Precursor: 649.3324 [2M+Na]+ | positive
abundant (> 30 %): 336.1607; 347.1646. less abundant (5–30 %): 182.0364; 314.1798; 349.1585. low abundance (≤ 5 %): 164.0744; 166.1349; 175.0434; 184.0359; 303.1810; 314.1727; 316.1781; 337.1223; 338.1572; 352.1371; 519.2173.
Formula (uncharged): C16H27NO3S. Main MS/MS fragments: 336.1607 C16H27NNaO3S+. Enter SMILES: O=C(NCC1CCCCS1(=O)=O)C1CC1C1CCCCC1. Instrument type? Bruker timsTOF Pro 2. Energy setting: 20/40/60 eV combined. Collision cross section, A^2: 247.7.
